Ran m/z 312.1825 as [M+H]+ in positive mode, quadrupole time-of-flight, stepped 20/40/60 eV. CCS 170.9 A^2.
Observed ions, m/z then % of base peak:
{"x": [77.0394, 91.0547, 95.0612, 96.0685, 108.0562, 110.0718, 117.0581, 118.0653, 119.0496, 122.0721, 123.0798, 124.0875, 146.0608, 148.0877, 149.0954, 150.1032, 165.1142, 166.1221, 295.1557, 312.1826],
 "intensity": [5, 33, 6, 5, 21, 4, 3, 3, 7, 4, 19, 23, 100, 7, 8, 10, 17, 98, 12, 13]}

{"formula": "C17H21N5O", "name": "2-methoxy-5-({[1-(1-methyl-1H-pyrazol-4-yl)pyrrolidin-3-yl]amino}methyl)benzonitrile", "smiles": "COc1ccc(CNC2CCN(c3cnn(C)c3)C2)cc1C#N"}
